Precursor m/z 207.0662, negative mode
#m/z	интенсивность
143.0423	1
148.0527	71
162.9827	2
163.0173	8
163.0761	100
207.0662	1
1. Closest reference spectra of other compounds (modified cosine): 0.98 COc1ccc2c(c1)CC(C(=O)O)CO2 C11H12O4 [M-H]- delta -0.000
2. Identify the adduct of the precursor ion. [M-H]-
3. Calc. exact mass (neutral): 208.0736
4. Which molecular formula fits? C11H12O4
5. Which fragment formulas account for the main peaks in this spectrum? 163.0761 C10H11O2-, 148.0527 C9H8O2-
6. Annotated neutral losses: CO2 (carbon dioxide) to 163.0761
7. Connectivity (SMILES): COc1cccc2c1OCC(C(=O)O)C2
8. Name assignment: 8-Methoxy-chroman-3-carboxylic acid
9. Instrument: Orbitrap ID-X
10. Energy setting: NCE 20
